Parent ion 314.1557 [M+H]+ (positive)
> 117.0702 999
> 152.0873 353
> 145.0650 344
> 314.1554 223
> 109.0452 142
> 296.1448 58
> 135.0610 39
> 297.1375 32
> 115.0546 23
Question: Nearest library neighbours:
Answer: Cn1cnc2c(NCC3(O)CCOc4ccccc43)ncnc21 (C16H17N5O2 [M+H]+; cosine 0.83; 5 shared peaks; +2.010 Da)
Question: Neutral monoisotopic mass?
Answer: 313.1478
Question: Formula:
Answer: C19H20FNO2
Question: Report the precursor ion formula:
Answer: C19H21FNO2+
Question: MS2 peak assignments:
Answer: 296.1448 C19H19FNO+; 152.0873 C9H11FN+; 145.0650 C10H9O+; 135.0610 C9H8F+; 117.0702 C9H9+; 109.0452 C7H6F+
Question: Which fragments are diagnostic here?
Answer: 109.0452 = fluorobenzyl
Question: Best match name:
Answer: N-[1-(4-fluorophenyl)-3-hydroxypropan-2-yl]-1-phenylcyclopropane-1-carboxamide
Question: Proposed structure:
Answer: C1(C(=O)NC(CO)Cc2ccc(F)cc2)(c2ccccc2)CC1
Question: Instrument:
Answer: Bruker timsTOF Pro 2
Question: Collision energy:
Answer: 20 eV
Question: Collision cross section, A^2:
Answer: 169.6
